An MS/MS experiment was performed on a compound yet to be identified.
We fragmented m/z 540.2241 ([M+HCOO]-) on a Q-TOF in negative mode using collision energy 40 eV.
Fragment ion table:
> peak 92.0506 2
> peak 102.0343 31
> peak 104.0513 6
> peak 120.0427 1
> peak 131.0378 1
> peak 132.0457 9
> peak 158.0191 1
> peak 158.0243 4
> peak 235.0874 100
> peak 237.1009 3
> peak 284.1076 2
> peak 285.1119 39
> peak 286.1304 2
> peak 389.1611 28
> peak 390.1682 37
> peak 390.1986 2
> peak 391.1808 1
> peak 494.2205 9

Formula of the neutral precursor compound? C29H29N5O3. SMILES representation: c12ccccc1c(=O)n(Cc1ccccc1)nc2C(=O)N1CCC(C(=O)NCCc2ccccn2)CC1. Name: 1-(3-benzyl-4-oxo-3,4-dihydrophthalazine-1-carbonyl)-N-[2-(pyridin-2-yl)ethyl]piperidine-4-carboxamide.
